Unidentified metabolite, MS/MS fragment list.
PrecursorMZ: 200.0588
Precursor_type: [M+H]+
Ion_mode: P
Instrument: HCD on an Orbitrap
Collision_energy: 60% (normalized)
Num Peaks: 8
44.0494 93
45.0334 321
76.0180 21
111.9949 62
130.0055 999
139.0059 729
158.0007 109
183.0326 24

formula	C8H10ClN3O
class	Organoheterocyclic compounds > Pyridines and derivatives > Pyridinecarboxylic acids and derivatives
smiles	NCCNC(=O)c1ccc(Cl)cn1
name	Lazabemide
